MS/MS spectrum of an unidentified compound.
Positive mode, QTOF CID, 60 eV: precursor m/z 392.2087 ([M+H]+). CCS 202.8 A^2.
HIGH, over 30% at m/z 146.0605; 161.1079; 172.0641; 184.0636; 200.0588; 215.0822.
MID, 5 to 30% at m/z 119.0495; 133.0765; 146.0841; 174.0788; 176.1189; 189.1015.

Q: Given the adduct [M+H]+, what is the neutral mass? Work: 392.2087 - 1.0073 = 391.2014 Da.
Formula: C22H25N5O2, +1.5 ppm, RDBE 13 (one of 64 candidates at 10 ppm).
Can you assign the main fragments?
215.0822 C12H11N2O2+, loss of C10H15N3
189.1015 C11H13N2O+, loss of C11H13N3O
184.0636 C9H6N5+, loss of C13H20O2
176.1189 C10H14N3+, loss of C12H12N2O2
161.1079 C10H13N2+, loss of C12H13N3O2
146.0841 C9H10N2+, loss of C13H16N3O2
133.0765 C8H9N2+, loss of C14H17N3O2
Substructures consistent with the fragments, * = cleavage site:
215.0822 *C(=O)c1cc(C)n(-c2ccc(OC)cc2)n1
189.1015 *c1cc(C)n(-c2ccc(OC)cc2)n1
176.1189 *Nc1ccc(N2CCCCC2)cn1
161.1079 *c1ccc(N2CCCCC2)cn1
All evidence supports C22H25N5O2 with the connectivity COc1ccc(-n2nc(C(=O)Nc3ccc(N4CCCCC4)cn3)cc2C)cc1.
